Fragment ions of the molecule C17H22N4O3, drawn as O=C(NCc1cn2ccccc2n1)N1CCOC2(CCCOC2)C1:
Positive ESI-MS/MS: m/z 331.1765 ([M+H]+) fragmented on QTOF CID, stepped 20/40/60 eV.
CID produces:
331.177	44	C17H23N4O3+
174.067	100	C9H8N3O+
131.061	99	C8H7N2+
105.046	14	C6H5N2+
78.035	2	C5H4N+
